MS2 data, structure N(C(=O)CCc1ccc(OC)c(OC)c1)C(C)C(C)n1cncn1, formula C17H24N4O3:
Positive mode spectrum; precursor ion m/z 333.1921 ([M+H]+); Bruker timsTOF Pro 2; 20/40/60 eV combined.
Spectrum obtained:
72.0824;2 C4H10N+|91.0551;2 C7H7+|107.0501;10 C7H7O+|135.0448;3 C8H7O2+|151.0762;85 C9H11O2+|192.1028;3 C11H14NO2+|264.1599;100 C15H22NO3+|333.1926;9 C17H25N4O3+
